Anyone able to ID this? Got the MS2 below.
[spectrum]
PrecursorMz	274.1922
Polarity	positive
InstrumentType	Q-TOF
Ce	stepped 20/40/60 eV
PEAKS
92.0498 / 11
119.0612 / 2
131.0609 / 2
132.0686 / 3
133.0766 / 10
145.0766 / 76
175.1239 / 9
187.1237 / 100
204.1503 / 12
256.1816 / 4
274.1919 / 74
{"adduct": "[M+H]+", "formula": "C16H23N3O", "smiles": "CCCC(=O)NCCc1nc2ccccc2n1CCC"}
